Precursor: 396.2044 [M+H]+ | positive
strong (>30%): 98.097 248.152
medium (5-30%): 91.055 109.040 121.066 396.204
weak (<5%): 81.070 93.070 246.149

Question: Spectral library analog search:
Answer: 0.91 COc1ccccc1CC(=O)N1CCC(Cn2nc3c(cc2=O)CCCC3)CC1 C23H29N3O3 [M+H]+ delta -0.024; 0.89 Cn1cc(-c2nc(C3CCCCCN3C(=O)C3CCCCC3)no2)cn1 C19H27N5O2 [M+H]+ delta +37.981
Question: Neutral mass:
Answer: 395.1957
Question: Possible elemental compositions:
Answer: C19H22FN9 (-2.8 ppm), C21H25N5O3 (+3.5 ppm), C15H30FN5O4S (-7.9 ppm); 62 CHNOPSFCl formulas within 10 ppm
Question: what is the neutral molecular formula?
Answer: C21H25N5O3
Question: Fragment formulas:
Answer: 248.152 C12H18N5O+; 246.149 C15H20NO2+; 121.066 C8H9O+; 109.040 C5H5N2O+; 98.097 C6H12N+; 91.055 C7H7+
Question: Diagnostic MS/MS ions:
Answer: 91.055 = benzyl/tropylium
Question: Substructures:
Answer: amide; methoxy; benzene ring; pyrazole
Question: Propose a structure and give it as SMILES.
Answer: COc1ccccc1CC(=O)N1CCCCCC1c1noc(-c2cnn(C)c2)n1
Question: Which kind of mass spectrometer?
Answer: Bruker timsTOF Pro 2
Question: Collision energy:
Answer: 20/40/60 eV combined
Question: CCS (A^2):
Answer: 198.0
